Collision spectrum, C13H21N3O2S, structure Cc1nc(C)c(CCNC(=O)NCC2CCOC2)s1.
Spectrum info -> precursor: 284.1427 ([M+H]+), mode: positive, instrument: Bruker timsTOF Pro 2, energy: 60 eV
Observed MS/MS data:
peaks = [(127.046, 100), (126.038, 43), (140.054, 20), (99.027, 18), (183.059, 10), (70.995, 8), (65.039, 7), (86.018, 5), (85.011, 4), (97.011, 4), (128.034, 3), (94.065, 3), (112.022, 2)]
